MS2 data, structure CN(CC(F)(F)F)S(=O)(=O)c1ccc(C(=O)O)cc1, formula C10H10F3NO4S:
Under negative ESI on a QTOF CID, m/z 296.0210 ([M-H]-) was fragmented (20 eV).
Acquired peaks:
medium (5–30 %)	296.0224,176.0005,139.9939,141.0021
strong (> 30 %)	252.0315
CCS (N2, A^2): 161.1
